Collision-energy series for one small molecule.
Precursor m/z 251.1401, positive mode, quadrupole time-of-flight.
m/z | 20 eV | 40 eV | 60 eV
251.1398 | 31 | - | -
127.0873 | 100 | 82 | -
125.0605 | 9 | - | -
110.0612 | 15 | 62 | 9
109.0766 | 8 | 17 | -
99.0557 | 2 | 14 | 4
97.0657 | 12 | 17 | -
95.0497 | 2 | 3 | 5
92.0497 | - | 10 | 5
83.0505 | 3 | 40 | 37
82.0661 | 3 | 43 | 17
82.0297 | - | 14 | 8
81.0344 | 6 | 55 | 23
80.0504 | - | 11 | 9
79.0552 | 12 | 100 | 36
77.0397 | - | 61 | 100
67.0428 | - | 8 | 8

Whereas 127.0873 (C6H11N2O+) is the most intense fragment under gentle conditions, 77.0397 (C6H5+) prevails under harsh ones.
- which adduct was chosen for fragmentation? [M+H]+
- Fragmentation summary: 127.0873 C6H11N2O+; 109.0766 C6H9N2+; 99.0557 C4H7N2O+; 97.0657 C6H9O+; 83.0505 C5H7O+; 81.0344 C5H5O+; 79.0552 C6H7+; 77.0397 C6H5+
- What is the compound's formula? C13H18N2O3
- Identify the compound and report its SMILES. C1CC(c2noc(C3CC4CCC3O4)n2)CCO1
